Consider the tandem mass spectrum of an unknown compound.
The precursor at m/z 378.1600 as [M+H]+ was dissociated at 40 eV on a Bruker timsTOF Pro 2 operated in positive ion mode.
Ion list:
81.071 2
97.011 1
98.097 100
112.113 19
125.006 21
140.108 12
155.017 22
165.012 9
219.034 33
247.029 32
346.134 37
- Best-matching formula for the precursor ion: C17H24N5O3S+
- Neutral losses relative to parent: CH4O (methanol) to 346.134
- Determine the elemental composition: C17H23N5O3S
- Substructure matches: amide, methoxy, thiophene
- Structure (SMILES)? COCc1ccsc1C(=O)Nc1ncn(CC(=O)N2CCCCCC2)n1
